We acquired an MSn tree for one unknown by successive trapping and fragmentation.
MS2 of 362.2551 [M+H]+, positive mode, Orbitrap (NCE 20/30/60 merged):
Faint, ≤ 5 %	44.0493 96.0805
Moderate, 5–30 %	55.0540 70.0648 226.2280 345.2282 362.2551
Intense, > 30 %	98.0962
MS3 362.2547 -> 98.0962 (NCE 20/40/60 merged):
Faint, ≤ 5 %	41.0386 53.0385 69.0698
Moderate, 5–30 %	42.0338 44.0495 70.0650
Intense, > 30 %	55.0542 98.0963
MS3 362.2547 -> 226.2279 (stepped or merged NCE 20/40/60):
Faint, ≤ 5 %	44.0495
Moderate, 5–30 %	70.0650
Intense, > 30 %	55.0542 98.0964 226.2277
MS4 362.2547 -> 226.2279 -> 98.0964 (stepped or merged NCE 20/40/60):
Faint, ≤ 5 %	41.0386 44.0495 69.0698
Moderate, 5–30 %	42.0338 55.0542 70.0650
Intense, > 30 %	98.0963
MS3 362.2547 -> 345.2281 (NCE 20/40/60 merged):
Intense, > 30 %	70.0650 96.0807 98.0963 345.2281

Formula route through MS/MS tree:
C19H32N5O2+ -(C13H20N4O2)-> C6H12N+
C19H32N5O2+ -(C6H4N2O2)-> C13H28N3+ -(C7H16N2)-> C6H12N+
C19H32N5O2+ -(H3N)-> C19H29N4O2+
1. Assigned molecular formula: C19H31N5O2
2. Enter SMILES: CN1CCC(N2CCC(CCNC(=O)c3ccc(C(N)=O)[nH]3)CC2)CC1
